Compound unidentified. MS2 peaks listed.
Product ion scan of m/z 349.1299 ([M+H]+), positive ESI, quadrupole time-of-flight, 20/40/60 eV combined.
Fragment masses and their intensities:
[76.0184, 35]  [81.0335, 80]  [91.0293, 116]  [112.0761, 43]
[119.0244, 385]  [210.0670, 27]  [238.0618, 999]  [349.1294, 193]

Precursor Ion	C19H17N4O3+
Formula	C19H16N4O3
Smiles	CN(Cc1ccco1)C(=O)Nc1ccc(Oc2cccc(C#N)c2)nc1
Name	1-[6-(3-cyanophenoxy)pyridin-3-yl]-3-[(furan-2-yl)methyl]-3-methylurea
